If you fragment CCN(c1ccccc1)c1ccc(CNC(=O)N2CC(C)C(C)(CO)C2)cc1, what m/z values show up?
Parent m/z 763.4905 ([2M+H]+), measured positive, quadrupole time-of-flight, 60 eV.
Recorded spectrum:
156.1022;51 = C8H14NO2+, 198.1285;110 = C14H16N+, 210.1284;1000 = C15H16N+
CCS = 278.0
